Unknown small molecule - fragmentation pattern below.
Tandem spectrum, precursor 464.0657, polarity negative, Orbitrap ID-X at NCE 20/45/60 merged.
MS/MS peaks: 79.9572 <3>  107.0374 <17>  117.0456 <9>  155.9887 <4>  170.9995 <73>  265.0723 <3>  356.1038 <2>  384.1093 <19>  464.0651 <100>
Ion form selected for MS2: [M-H]-
Molecular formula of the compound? C21H15N5O6S
Name: PHPS1
Candidate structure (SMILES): O=c1c(N=Nc2ccc(S(=O)(=O)O)cc2)c(-c2ccc([N+](=O)[O-])cc2)[nH]n1-c1ccccc1
